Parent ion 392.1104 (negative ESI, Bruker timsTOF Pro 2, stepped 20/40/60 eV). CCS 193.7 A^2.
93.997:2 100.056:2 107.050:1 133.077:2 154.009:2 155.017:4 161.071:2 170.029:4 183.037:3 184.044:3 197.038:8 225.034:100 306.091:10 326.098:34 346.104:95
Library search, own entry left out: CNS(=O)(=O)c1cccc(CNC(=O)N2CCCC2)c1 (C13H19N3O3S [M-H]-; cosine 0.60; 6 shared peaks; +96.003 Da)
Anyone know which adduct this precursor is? [M+HCOO]-
Monoisotopic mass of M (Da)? 347.1115
Chemical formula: C14H19F2N3O3S
List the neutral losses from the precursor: CH2O2 (formic acid from the adduct) to 346.104
List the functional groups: sulfonamide, urea, benzene ring, pyrrolidine
Identify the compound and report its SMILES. N1(C(=O)NCc2cccc(S(=O)(=O)NC)c2)CCCC1C(F)F
